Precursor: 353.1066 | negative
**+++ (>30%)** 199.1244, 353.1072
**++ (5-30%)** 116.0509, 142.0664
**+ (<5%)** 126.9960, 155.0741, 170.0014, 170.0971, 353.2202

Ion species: [M-H]-. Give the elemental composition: C20H19ClN2O2. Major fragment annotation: 199.1244 C13H15N2-; 142.0664 C10H8N-; 116.0509 C8H6N-. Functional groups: amide, phenol, benzene ring, indole, piperidine, aryl chloride. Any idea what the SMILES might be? O=C(c1cc(Cl)ccc1O)N1CCC(c2c[nH]c3ccccc23)CC1. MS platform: Bruker timsTOF Pro 2. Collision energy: stepped 20/40/60 eV. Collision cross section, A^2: 190.1.
